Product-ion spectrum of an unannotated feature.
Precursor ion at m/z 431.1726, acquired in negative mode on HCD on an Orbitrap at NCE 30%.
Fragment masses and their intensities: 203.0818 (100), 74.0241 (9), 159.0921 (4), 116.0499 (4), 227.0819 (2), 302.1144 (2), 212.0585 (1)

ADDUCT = [M-H]-
FORMULA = C24H24N4O4
CLASS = Organic acids and derivatives > Carboxylic acids and derivatives
SMILES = COc1ccc(-c2n[nH]c(C)c2CC(=O)NC(Cc2c[nH]c3ccccc23)C(=O)O)cc1
